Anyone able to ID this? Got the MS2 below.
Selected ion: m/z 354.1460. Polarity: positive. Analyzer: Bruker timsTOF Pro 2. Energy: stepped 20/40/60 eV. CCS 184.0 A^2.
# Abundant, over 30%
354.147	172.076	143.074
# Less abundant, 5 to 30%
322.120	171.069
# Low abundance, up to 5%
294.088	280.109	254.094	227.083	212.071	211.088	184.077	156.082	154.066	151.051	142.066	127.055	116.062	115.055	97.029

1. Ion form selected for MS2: [M+H]+
2. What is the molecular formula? C19H19N3O4
3. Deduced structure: COC1(c2nnc(COc3ccc(-c4ccccc4)nc3)o2)CCOC1
